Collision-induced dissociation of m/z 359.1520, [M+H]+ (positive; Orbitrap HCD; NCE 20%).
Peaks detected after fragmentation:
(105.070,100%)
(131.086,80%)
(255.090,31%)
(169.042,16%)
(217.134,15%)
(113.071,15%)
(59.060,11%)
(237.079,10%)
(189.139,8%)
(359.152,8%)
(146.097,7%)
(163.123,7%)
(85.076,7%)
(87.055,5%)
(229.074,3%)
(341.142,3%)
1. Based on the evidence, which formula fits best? C20H23ClN2O2
2. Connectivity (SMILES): Cc1cc(OC(C)C(=O)NN=CCC(C)c2ccccc2)ccc1Cl
